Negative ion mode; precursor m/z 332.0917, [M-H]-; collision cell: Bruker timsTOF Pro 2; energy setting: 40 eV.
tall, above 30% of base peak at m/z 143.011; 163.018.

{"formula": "C15H15F4NO3", "fragments": "163.018 C7H3F4-, 143.011 C7H2F3-", "smiles": "C1(C(=O)O)CCC(NC(=O)c2ccc(F)c(C(F)(F)F)c2)CC1"}
